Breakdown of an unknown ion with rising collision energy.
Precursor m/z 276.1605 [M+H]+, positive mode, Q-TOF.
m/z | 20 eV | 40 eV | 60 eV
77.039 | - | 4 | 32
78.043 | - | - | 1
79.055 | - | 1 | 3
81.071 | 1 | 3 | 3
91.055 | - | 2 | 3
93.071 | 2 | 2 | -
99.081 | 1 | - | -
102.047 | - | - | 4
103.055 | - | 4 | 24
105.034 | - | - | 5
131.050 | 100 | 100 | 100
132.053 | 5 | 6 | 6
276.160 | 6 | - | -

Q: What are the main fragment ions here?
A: 131.050 C9H7O+; 103.055 C8H7+; 77.039 C6H5+
Q: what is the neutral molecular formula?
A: C16H21NO3
Q: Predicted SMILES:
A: OCCC1(NCc2cc3ccccc3o2)CCOCC1
